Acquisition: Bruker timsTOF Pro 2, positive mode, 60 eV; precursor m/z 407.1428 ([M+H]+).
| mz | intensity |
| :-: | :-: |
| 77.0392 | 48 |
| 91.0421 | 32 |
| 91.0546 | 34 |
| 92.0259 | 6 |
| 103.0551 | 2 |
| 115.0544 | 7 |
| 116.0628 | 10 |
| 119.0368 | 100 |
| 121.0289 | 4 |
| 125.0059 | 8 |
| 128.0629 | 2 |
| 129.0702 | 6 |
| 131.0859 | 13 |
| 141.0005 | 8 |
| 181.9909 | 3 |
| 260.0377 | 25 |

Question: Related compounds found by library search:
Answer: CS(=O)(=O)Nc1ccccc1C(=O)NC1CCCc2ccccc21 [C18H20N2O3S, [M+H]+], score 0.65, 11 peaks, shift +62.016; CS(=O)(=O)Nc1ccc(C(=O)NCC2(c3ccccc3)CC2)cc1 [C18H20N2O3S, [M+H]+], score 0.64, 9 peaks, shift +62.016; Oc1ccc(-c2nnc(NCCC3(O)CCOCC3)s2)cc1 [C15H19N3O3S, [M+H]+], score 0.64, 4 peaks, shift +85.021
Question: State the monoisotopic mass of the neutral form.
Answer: 406.1351
Question: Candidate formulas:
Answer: C16H22N8OS2 (-0.7 ppm), C23H22N2O3S (+1.0 ppm), C16H25ClFN4O3P (+4.5 ppm); 178 CHNOPSFCl formulas within 10 ppm
Question: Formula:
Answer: C23H22N2O3S
Question: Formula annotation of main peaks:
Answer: 260.0377 C13H10NO3S+; 119.0368 C7H5NO+; 91.0546 C7H7+; 91.0421 C6H5N+; 77.0392 C6H5+
Question: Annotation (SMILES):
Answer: O=C(c1ccc(NS(=O)(=O)c2ccccc2)cc1)N1CCCC1c1ccccc1
Question: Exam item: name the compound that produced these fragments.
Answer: N-[4-(2-phenylpyrrolidine-1-carbonyl)phenyl]benzenesulfonamide
